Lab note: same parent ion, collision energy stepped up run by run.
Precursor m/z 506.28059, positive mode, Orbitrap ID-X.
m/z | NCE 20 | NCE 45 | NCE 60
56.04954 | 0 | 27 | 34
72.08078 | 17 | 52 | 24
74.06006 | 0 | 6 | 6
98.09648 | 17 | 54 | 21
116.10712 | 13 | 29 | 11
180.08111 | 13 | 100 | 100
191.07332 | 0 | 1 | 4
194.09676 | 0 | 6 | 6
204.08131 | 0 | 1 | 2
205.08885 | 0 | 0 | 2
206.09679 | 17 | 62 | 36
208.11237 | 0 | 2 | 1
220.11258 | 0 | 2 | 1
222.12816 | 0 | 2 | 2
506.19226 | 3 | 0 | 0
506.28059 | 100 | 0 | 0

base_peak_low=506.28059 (C33H36N3O2+); base_peak_high=180.08111 (C13H10N+)
Question: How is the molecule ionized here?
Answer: [M+H]+
Question: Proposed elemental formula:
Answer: C33H35N3O2
Question: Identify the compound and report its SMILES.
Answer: CC(C)NCC(O)COC(Cn1c2ccccc2c2ccccc21)Cn1c2ccccc2c2ccccc21
